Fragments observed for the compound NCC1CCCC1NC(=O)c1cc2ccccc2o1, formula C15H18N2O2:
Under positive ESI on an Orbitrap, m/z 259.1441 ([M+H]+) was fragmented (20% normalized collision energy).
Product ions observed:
large (above 30% of base peak): 242.1176 [C15H16NO2+]; 259.1442 [C15H19N2O2+]. medium (5-30%): 145.0286 [C9H5O2+]; 162.0550 [C9H8NO2+]; 174.0552 [C10H8NO2+]. small (below 5%): 81.0698 [C6H9+].
